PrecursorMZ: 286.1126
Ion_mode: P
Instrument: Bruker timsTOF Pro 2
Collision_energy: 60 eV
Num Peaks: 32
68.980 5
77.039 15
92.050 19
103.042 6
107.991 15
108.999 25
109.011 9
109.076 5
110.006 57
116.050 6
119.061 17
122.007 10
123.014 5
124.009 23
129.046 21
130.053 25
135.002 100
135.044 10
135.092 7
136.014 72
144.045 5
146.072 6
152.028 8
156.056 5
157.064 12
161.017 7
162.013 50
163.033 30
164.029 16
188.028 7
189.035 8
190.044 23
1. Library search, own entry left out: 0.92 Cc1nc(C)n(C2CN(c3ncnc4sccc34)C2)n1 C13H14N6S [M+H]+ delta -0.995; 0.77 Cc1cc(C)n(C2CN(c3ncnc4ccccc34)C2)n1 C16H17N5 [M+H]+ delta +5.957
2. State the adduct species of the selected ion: [M+H]+
3. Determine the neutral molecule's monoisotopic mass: 285.1048
4. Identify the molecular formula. C14H15N5S
5. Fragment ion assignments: 190.044 C9H8N3S+, 189.035 C9H7N3S+, 164.029 C7H6N3S+, 163.033 C8H7N2S+, 162.013 C7H4N3S+, 135.002 C6H3N2S+, 119.061 C7H7N2+, 92.050 C6H6N+
6. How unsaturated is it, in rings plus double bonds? 10
7. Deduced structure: Cc1cc(C)n(C2CN(c3ncnc4sccc34)C2)n1
